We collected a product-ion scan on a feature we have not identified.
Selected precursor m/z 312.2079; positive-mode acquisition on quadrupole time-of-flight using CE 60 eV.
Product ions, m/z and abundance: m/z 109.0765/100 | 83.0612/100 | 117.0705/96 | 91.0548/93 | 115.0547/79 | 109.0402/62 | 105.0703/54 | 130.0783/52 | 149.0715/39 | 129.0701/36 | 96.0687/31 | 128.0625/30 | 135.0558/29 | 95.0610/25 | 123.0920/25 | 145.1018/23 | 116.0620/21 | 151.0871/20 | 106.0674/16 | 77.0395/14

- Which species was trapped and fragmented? [M+H]+
- Which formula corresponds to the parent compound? C19H25N3O
- 2D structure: [nH]1nc(C)c(C(=O)NCC2CCCc3ccccc32)c1C(C)C
